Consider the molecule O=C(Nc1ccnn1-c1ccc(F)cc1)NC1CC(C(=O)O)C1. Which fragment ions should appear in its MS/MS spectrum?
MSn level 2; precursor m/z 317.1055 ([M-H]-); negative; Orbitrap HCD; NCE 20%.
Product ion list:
140.035 (100), 176.062 (95), 317.105 (31), 114.056 (23), 41.998 (16)
